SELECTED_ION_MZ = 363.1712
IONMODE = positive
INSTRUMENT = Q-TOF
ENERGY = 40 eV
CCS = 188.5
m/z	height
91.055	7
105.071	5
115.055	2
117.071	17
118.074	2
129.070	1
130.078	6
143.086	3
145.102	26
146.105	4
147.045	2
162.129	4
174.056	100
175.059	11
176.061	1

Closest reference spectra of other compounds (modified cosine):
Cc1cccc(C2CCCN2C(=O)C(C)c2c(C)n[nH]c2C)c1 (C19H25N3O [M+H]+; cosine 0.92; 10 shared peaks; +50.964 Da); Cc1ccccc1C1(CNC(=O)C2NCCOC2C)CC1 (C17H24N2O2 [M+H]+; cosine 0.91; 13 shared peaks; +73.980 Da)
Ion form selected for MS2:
[M+H]+
Possible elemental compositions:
C22H22N2O3 (+2.4 ppm), C19H26ClF3O (+4.1 ppm), C18H26F3O2P (+4.6 ppm), C15H27FN4OS2 (+8.0 ppm); 75 CHNOPSFCl formulas within 10 ppm
Which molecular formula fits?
C22H22N2O3
Precursor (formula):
C22H23N2O3+
List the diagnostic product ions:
91.055 = benzyl/tropylium
Molecular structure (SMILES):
Cc1ccc2c(c1)C(=O)N(CC(=O)N1CCC(c3ccccc3)C1C)C2=O
Identified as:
5-methyl-2-[2-(2-methyl-3-phenylpyrrolidin-1-yl)-2-oxoethyl]-2,3-dihydro-1H-isoindole-1,3-dione
